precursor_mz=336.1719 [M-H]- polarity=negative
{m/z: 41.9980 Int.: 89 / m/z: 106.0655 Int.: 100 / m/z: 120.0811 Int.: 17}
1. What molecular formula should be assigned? C20H23N3O2
2. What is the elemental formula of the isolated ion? C20H22N3O2-
3. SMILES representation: Cc1ccc(N2CCC(NC(=O)Nc3ccccc3C)C2=O)cc1C
4. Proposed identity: 3-[1-(3,4-DIMETHYLPHENYL)-2-OXOPYRROLIDIN-3-YL]-1-(2-METHYLPHENYL)UREA
5. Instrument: Orbitrap ID-X
6. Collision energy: NCE 60
